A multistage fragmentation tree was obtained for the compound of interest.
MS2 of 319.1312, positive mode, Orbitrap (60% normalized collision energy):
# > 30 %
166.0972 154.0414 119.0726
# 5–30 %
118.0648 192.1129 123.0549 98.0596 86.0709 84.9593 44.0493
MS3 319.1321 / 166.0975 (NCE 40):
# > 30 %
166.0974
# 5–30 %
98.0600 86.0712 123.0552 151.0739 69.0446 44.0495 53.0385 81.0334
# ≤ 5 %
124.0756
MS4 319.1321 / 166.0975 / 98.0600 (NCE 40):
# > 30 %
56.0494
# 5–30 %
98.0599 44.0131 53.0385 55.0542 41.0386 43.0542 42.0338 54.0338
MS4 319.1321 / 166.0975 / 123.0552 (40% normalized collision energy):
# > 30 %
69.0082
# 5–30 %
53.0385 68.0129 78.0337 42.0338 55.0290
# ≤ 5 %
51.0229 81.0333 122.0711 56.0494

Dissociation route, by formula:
C16H20ClN4O+, minus C8H8ClN gives C8H12N3O+, minus C2H5N gives C6H7N2O+
ADDUCT: [M+H]+
FORMULA: C16H19ClN4O
SMILES: CCc1cc(=O)nc(N2CCN(c3ccccc3Cl)CC2)[nH]1
